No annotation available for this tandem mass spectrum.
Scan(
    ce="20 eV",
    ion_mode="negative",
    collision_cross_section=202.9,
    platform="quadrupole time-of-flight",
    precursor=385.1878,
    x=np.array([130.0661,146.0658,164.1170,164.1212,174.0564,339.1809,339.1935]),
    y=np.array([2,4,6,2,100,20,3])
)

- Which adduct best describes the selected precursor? [M+HCOO]-
- Formula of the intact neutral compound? C19H24N4O2
- Putative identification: 1-[6-(diethylamino)pyridin-3-yl]-3-[(1R,2S)-2-hydroxy-2,3-dihydro-1H-inden-1-yl]urea
- SMILES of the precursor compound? CCN(CC)c1ccc(NC(=O)NC2c3ccccc3CC2O)cn1
